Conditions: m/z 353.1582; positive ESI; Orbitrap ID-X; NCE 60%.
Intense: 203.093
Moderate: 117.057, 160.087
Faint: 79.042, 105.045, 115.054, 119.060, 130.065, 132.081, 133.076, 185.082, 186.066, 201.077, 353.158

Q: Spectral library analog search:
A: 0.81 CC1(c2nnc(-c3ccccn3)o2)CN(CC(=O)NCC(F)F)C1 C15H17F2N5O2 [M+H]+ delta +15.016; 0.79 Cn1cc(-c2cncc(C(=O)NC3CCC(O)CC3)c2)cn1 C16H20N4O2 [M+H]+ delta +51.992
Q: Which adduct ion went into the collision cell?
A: [M+H]+
Q: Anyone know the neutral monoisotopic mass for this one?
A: 352.1511
Q: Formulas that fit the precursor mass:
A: C17H19F3N4O (-0.5 ppm), C17H27F3S2 (+0.8 ppm), C18H24O7 (-3.6 ppm), C13H21N8O2P (-4.5 ppm); 29 CHNOPSFCl formulas within 5 ppm
Q: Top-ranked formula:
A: C17H19F3N4O
Q: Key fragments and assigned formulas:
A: 203.093 C10H11N4O+; 185.082 C10H9N4+; 160.087 C9H10N3+
Q: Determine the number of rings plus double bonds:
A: 9
Q: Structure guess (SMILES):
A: Cn1nc(-c2cccnc2)cc1C(=O)NC1(C(F)(F)F)CCCCC1
